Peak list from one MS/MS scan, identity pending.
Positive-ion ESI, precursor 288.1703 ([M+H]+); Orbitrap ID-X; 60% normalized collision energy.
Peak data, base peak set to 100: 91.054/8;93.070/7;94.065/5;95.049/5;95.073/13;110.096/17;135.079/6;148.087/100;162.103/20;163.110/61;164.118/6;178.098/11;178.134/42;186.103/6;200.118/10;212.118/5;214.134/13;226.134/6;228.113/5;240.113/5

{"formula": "C16H21N3O2", "smiles": "CC(C)(C)c1ccnc(N2CCOC(c3ccco3)C2)n1"}
